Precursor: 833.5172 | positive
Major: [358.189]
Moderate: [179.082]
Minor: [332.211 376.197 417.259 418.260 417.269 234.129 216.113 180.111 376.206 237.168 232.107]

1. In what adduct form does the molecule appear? [2M+H]+
2. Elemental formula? C21H32N6O3
3. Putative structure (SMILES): CC(C)NC(=O)c1cnn2c1CC(CNC(=O)CCc1nc(C(C)(C)C)no1)CC2
4. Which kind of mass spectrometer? Bruker timsTOF Pro 2
5. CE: 60 eV
6. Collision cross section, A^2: 283.3
